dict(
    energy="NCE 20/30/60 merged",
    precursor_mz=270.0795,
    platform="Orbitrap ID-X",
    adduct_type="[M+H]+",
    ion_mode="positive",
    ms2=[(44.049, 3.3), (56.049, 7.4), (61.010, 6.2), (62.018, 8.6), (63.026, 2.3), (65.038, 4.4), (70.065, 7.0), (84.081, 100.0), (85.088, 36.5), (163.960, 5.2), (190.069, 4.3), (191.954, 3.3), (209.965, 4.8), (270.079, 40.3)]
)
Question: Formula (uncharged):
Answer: C12H15NO4S
Question: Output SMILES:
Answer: O=C(O)c1cccc(S(=O)(=O)N2CCCCC2)c1
